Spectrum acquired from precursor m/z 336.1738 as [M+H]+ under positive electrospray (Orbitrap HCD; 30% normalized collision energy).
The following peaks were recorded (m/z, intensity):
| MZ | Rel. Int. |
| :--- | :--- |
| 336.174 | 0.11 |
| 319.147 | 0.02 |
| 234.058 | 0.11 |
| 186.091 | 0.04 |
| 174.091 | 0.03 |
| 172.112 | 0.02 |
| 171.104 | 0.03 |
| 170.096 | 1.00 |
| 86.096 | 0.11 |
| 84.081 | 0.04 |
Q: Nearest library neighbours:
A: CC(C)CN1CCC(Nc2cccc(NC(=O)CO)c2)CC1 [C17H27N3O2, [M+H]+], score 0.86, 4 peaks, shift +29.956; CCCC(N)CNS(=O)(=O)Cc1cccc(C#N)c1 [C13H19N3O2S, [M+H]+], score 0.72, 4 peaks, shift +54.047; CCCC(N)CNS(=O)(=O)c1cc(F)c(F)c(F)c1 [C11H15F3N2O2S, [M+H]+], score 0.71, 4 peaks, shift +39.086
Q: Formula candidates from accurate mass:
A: C17H25N3O2S (-0.7 ppm), C15H19F2N7 (-1.4 ppm), C17H22F5N (-2.1 ppm); 16 CHNOPSFCl formulas within 5 ppm
Q: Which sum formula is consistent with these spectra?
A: C17H25N3O2S
Q: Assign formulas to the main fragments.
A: 234.058 C12H12NO2S+, 170.096 C12H12N+, 86.096 C5H12N+
Q: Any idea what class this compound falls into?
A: Benzenoids > Naphthalenes > Naphthalene sulfonic acids and derivatives
Q: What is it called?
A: Dansylcadaverine
Q: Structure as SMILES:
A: CN(C)c1cccc2c(S(=O)(=O)NCCCCCN)cccc12
